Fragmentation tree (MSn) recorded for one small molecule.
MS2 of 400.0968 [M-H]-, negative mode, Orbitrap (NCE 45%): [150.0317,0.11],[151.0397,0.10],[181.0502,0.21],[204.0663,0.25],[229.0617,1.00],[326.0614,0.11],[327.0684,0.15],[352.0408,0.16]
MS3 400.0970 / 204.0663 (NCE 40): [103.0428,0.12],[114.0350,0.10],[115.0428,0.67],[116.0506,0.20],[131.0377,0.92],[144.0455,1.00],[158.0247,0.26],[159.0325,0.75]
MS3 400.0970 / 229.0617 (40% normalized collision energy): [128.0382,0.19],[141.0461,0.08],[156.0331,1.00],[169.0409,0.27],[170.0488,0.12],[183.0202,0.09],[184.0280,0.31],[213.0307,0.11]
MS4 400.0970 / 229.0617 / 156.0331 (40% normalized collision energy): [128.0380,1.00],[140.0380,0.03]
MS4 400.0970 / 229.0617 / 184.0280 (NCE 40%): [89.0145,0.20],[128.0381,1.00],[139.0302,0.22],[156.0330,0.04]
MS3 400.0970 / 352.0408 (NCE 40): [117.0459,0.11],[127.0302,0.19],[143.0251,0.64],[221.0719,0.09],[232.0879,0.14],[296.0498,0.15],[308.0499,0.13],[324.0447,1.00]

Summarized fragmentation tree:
C19H18N3O5S-, minus C2H8O gives C17H10N3O4S-
{"formula": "C19H19N3O5S", "smiles": "COC(=O)c1ccc(S(=O)(=O)Nc2cc(C)nn2-c2ccccc2)cc1OC"}
